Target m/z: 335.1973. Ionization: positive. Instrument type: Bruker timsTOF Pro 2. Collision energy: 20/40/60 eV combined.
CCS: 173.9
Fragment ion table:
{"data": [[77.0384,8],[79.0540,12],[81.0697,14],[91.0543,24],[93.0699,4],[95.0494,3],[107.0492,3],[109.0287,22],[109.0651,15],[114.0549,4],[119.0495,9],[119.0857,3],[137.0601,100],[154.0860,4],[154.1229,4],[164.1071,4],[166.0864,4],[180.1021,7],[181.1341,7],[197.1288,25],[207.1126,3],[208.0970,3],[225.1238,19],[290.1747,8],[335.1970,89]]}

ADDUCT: [M+H]+
FORMULA: C18H26N2O4
NAME: (2R,5S)-5-{1-[3-(propan-2-yl)furan-2-carbonyl]piperidin-4-yl}oxolane-2-carboxamide
SMILES: CC(C)c1ccoc1C(=O)N1CCC(C2CCC(C(N)=O)O2)CC1
